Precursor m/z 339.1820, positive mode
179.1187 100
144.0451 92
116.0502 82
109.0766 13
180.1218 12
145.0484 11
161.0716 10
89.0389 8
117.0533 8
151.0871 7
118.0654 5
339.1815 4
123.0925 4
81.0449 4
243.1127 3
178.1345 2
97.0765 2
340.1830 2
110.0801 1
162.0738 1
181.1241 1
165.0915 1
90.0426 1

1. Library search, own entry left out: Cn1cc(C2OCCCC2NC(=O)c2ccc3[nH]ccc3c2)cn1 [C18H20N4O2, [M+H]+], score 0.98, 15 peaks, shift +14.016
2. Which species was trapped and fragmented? [M+H]+
3. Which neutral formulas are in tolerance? C19H22N4O2 (+1.3 ppm), C16H26ClF3N2 (+3.1 ppm), C18H26O6 (+5.3 ppm), C17H21F3N4 (+8.6 ppm), C16H26N4O2S (-8.6 ppm); 39 CHNOPSFCl formulas within 10 ppm
4. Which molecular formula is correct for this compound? C19H22N4O2
5. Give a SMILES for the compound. CCn1cc(C2OCCCC2NC(=O)c2cccc3[nH]ccc23)cn1
6. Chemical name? N-[(2R,3S)-2-(1-ethyl-1H-pyrazol-4-yl)oxan-3-yl]-1H-indole-4-carboxamide
7. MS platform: Bruker timsTOF Pro 2
8. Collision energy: 20/40/60 eV combined
9. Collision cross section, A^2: 183.3
